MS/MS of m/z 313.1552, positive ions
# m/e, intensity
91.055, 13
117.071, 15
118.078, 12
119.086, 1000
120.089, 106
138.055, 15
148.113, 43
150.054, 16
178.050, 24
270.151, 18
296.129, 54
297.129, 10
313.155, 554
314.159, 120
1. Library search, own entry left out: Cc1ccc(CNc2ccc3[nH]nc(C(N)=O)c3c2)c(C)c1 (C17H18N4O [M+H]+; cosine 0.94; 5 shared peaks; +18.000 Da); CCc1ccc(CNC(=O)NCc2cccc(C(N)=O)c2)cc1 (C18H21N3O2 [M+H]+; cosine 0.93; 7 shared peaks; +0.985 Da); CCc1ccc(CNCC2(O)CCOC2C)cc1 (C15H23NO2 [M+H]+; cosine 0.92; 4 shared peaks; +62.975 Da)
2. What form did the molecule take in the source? [M+H]+
3. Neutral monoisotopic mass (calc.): 312.1474
4. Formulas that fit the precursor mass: C18H20N2O3 (+1.7 ppm), C15H21FN2O4 (-2.0 ppm), C13H20F4N2O2 (+5.9 ppm); 37 CHNOPSFCl formulas within 10 ppm
5. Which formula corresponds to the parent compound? C18H20N2O3
6. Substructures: amide, benzene ring
7. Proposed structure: Cc1ccccc1CCNC(=O)COc1ccc(C(N)=O)cc1
8. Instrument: Bruker timsTOF Pro 2
9. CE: 20 eV
10. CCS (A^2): 172.1
